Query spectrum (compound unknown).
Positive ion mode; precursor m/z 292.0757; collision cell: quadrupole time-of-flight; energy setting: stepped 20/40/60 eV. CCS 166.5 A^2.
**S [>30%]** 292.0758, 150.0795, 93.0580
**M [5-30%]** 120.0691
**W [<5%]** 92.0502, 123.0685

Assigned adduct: [M+H]+. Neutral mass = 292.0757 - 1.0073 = 291.0684 Da.
Filtering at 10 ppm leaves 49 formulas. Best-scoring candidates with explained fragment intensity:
C7H12F3N3O6 +2.1 ppm, 100%
C13H13N3O3S +2.3 ppm, 100%
C9H13N3O8 -6.3 ppm, 100%
Fragment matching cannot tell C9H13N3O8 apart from C13H13N3O3S; the correct formula is C13H13N3O3S (+2.3 ppm, RDBE 9).
Interpretation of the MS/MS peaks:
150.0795 C8H10N2O+, loss of C5H4NO2S
120.0691 C7H8N2+, loss of C6H6NO3S
93.0580 C6H7N+, loss of C7H7N2O3S
Annotated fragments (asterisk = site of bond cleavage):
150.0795 *Nc1cnc2c(c1)COCC2
Taken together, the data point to N-{5H,7H,8H-pyrano[4,3-b]pyridin-3-yl}pyridine-3-sulfonamide (C13H13N3O3S; c1ncccc1S(=O)(=O)Nc1cnc2c(c1)COCC2).
